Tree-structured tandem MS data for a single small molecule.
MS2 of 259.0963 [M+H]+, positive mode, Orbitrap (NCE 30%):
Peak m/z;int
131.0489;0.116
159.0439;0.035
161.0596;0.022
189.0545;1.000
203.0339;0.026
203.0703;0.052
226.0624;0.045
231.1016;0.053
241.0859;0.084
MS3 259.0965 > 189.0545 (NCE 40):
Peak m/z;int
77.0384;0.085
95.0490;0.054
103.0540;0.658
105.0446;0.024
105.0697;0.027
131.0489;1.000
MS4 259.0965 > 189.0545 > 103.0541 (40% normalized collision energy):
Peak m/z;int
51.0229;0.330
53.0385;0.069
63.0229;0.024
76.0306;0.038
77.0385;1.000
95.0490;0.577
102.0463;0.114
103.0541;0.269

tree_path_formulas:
C15H15O4+ -(C4H6O)-> C11H9O3+ -(C3H2O3)-> C8H7+
Formula: C15H14O4
Smiles: C=C(C)C(=O)Cc1c(OC)ccc2ccc(=O)oc12
Name: Murrayone
Main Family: Rutaceae
